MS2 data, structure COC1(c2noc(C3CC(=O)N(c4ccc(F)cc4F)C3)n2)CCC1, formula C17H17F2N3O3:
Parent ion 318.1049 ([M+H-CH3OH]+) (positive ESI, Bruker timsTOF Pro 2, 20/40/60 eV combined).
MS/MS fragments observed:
140.0312	15	C7H4F2N+
142.0468	8	C7H6F2N+
149.0715	88	C8H9N2O+
166.0465	16	C9H6F2N+
194.0411	16	C10H6F2NO+
196.0573	7	C10H8F2NO+
222.0369	12
318.1054	100	C16H14F2N3O2+
Ion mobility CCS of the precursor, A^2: 166.3
